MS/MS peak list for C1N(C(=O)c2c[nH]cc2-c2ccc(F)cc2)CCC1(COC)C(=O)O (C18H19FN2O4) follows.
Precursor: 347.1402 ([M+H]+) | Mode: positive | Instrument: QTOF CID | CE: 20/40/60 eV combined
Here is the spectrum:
up to 5%: 140.050 [C10H6N+] / 142.087 [C7H12NO2+] | 5 to 30%: 110.061 / 133.045 / 160.056 [C10H7FN+] / 347.141 [C18H20FN2O4+] | over 30%: 160.097 [C7H14NO3+] / 188.051 [C11H7FNO+]
